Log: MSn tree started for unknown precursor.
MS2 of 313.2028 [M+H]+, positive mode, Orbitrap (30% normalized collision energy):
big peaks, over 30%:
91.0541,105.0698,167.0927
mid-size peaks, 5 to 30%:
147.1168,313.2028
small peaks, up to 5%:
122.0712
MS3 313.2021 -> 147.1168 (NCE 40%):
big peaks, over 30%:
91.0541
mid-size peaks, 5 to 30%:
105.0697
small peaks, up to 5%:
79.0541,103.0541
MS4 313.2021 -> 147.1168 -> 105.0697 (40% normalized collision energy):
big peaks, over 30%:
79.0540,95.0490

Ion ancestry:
C18H25N4O+ -(C7H10N4O)-> C11H15+ -(C3H6)-> C8H9+
Q: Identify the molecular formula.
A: C18H24N4O
Q: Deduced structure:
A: CC(C)CC(NC(=O)C1CCn2ncnc2C1)c1ccccc1
